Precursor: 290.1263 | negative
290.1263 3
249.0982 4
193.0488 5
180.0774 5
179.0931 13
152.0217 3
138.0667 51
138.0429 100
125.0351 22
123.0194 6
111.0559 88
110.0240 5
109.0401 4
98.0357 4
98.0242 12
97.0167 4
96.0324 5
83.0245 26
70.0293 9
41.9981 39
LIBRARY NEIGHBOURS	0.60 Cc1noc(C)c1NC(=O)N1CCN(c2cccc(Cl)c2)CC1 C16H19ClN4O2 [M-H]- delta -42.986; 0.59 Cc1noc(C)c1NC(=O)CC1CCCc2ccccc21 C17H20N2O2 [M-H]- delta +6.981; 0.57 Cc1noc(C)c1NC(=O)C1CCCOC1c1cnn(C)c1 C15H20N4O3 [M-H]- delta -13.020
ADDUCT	[M-H]-
CANDIDATE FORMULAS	C13H17N5O3 (+1.5 ppm), C13H25NO2S2 (+3.1 ppm), C8H18ClN9O (+4.4 ppm); 10 CHNOPSFCl formulas within 5 ppm
FORMULA	C13H17N5O3
SMILES	Cc1noc(C)c1NC(=O)Cn1nc2n(c1=O)CCCC2
INSTRUMENT	Orbitrap ID-X
COLLISION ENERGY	NCE 30%
